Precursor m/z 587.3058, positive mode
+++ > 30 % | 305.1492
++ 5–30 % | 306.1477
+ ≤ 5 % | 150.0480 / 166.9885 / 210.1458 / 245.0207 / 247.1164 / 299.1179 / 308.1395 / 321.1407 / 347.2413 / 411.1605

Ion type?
[2M+Na]+
Theoretical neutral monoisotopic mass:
282.1580
Anyone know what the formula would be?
C14H22N2O4
Formula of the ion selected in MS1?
C28H44N4NaO8+
Compound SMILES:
COCc1nocc1C(=O)NCC1(O)CCCC1(C)C
Instrument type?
Bruker timsTOF Pro 2
Energy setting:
60 eV
CCS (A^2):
238.4
